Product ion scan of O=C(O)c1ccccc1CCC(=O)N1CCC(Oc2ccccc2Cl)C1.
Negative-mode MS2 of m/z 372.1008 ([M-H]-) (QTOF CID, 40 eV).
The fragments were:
mass = { 131.050, 126.995, 103.055 };
I = { 14, 100, 5 };
CCS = 185.4
